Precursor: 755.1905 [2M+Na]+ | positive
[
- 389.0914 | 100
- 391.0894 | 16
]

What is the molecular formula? C17H20Cl2N4O. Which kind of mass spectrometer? Bruker timsTOF Pro 2. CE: 20/40/60 eV combined. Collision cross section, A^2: 266.5.
